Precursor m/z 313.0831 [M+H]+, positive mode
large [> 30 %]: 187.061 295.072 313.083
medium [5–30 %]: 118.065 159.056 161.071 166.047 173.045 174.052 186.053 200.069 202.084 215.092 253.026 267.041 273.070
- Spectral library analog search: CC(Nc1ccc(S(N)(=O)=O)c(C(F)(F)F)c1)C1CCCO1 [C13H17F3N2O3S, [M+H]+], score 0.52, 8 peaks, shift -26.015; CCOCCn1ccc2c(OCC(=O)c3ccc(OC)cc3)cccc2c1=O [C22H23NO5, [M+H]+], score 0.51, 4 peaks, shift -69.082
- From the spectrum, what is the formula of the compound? C11H15F3N2O3S
- Number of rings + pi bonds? 4
- Anyone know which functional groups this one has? alcohol, aniline nitrogen, sulfonamide, benzene ring, trifluoromethyl
- SMILES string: c1(S(N)(=O)=O)ccc(N(CC)CCO)cc1C(F)(F)F
- Compound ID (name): 4-[ethyl(2-hydroxyethyl)amino]-2-(trifluoromethyl)benzene-1-sulfonamide
- MS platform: Bruker timsTOF Pro 2
- CE: stepped 20/40/60 eV
- CCS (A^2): 167.9
